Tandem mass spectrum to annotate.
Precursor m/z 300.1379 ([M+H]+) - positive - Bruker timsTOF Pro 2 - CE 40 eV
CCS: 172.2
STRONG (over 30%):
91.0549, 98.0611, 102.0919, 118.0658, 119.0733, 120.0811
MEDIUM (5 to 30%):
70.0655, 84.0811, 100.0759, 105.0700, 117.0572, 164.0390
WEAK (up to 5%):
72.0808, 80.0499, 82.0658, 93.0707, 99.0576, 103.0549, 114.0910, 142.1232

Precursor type [M+H]+; M(neutral) = 300.1379 - 1.0073 = 299.1306 Da.
Mass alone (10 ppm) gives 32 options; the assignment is C13H21N3O3S, error +0.9 ppm, RDBE 5.
Sub-formulas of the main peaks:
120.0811 C8H10N+, loss of C5H12N2O3S
118.0658 C8H8N+, loss of C5H14N2O3S
102.0919 C5H12NO+, loss of C8H10N2O2S
98.0611 C5H8NO+, loss of C8H14N2O2S
91.0549 C7H7+, loss of C6H15N3O3S; benzyl/tropylium
Thus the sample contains N-(2-amino-2-phenylethyl)-2-methylmorpholine-4-sulfonamide (C13H21N3O3S), drawn as CC1CN(S(=O)(=O)NCC(N)c2ccccc2)CCO1.
